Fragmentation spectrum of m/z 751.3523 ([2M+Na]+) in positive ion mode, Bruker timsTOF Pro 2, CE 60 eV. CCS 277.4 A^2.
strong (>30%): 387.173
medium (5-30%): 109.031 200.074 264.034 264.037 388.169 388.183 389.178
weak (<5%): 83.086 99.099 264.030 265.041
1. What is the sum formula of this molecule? C19H28N2O3S
2. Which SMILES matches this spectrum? O=C(Cc1ccc2c(c1)CCCC2)NC1CCN(S(=O)(=O)CC)CC1
